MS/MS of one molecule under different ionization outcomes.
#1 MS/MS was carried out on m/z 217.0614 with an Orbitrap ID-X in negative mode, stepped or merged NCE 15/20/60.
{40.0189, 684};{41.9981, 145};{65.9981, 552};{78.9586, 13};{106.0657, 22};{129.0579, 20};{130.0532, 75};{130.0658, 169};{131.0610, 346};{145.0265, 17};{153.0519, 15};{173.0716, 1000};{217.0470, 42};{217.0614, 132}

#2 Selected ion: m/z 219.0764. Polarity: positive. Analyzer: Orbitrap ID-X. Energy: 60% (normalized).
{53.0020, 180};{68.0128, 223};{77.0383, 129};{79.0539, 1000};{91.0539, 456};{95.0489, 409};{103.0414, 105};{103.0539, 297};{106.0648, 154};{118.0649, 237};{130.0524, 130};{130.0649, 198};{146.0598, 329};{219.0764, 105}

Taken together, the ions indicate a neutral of 218.0687 from 217.0614 as [M-H]-, 218.0691 from 219.0764 as [M+H]+.
Formula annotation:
C11H10N2O3
Fragmentation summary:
from the [M+H]+ precursor, 130.0524 C8H6N2+; 91.0539 C7H7+; 79.0539 C6H7+; 77.0383 C6H5+; 68.0128 C3H2NO+
Structure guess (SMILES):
Cc1ccc(-n2[nH]c(C(=O)O)cc2=O)cc1
